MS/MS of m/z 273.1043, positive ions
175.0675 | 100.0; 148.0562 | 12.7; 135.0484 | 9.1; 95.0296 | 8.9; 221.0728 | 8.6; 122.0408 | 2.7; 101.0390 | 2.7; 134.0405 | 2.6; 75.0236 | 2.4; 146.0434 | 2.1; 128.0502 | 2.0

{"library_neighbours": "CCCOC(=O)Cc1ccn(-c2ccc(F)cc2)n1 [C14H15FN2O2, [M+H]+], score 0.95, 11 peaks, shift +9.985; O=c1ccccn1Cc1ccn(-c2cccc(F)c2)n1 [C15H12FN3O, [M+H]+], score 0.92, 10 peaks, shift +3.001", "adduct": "[M+H]+", "neutral_mass": "272.0961", "candidate_formulas": "C15H13FN2O2 (+3.4 ppm), C12H17FN2O2S (-9.0 ppm), C10H11F3N6 (-9.9 ppm); 30 CHNOPSFCl formulas within 10 ppm", "formula": "C15H13FN2O2", "smiles": "n1(-c2ccc(F)cc2)ccc(CC(=O)OC(C)C#C)n1", "instrument": "Bruker timsTOF Pro 2", "collision_energy": "20/40/60 eV combined", "ccs": "164.8"}
